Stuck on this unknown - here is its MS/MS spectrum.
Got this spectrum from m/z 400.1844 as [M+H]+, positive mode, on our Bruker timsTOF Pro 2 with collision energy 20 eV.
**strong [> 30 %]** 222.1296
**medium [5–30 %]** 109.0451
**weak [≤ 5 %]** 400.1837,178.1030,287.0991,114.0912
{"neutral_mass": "399.1758", "fragments": "109.0451 C7H6F+", "formula": "C22H23F2N3O2", "groups": "tertiary amine, benzene ring, aryl fluoride", "smiles": "C1CC(N(Cc2ccc(F)cc2)Cc2nc(Cc3cccc(F)c3)no2)CCO1"}
